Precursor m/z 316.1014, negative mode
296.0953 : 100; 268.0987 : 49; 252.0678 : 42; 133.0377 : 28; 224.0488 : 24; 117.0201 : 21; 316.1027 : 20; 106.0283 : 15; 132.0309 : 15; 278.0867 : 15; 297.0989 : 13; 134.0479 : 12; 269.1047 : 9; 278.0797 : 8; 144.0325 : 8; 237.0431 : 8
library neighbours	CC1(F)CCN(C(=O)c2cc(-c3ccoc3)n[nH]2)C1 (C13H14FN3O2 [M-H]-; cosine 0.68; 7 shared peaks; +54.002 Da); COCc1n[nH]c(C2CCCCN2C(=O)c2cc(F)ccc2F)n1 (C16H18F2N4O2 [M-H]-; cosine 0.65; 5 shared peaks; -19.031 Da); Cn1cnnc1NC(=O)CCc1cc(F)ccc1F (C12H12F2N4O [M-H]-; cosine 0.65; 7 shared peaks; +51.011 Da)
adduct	[M-H]-
neutral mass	317.1088
formula	C15H13F2N5O
fragments	296.0953 C15H11FN5O-, 252.0678 C13H7FN5-, 132.0309 C5H2N5-, 117.0201 C5HN4-
rdbe	11
smiles	OC1CC(c2cc(F)ccc2F)N(c2ncnc3nc[nH]c23)C1
instrument	Bruker timsTOF Pro 2
collision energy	stepped 20/40/60 eV
ccs	177.7
